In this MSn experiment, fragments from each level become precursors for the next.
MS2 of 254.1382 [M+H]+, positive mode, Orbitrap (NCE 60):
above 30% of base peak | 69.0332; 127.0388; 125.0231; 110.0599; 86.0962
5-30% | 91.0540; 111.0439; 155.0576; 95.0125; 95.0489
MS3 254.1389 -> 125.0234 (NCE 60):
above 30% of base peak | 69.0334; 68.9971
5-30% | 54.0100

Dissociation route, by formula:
C13H20NO4+ -(C7H15NO)-> C6H5O3+
- Formula: C13H19NO4
- What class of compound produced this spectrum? Pyranones and derivatives
- Natural-product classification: Polyketides / Cyclic polyketides / 2-pyrone derivatives
- Resolved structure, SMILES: CCC(C)C(NC(C)=O)c1cc(OC)cc(=O)o1
- Compound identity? Campyrone A
